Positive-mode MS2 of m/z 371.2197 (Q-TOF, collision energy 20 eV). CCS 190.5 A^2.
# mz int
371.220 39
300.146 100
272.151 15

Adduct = [M+H]+
Candidate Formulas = C24H31FS (-1.7 ppm), C19H26N6O2 (+1.9 ppm), C14H27ClN10 (+4.2 ppm); 50 CHNOPSFCl formulas within 10 ppm
Formula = C19H26N6O2
Precursor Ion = C19H27N6O2+
Fragments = 300.146 C15H18N5O2+, 272.151 C14H18N5O+
Groups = amide, pyrrolidine, imidazole, pyrimidine
Smiles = O=C(CN(CC1CCCO1)c1ncnc2c1ncn2C1CC1)N1CCCC1
